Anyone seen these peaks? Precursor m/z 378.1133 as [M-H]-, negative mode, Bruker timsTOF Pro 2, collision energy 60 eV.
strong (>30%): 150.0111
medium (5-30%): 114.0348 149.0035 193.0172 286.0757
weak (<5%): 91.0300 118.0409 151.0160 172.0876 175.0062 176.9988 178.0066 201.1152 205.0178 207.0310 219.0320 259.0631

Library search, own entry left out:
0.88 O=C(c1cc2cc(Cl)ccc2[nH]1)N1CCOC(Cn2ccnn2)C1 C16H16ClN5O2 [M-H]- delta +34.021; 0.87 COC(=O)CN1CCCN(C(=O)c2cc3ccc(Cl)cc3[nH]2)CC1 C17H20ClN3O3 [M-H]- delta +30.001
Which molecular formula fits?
C20H18ClN5O
Identify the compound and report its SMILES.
O=C(c1cc2cc(Cl)ccc2[nH]1)N1CCC(c2nnc3ccccn23)CC1
